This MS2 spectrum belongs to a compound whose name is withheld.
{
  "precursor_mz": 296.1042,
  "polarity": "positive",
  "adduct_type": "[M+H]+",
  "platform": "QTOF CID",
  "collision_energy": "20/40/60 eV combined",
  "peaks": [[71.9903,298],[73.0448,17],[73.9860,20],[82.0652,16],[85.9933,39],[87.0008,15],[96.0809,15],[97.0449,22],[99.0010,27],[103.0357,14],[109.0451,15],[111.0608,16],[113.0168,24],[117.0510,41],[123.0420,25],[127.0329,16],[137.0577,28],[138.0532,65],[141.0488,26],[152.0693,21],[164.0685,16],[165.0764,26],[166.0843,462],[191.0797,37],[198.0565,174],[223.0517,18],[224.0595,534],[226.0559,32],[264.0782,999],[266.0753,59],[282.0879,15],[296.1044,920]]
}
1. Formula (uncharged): C11H16F3N3OS
2. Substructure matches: methoxy, aniline nitrogen, piperidine, trifluoromethyl
3. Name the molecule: 1-[3-(methoxymethyl)-1,2,4-thiadiazol-5-yl]-3-(2,2,2-trifluoroethyl)piperidine
4. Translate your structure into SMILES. COCc1nsc(N2CCCC(CC(F)(F)F)C2)n1
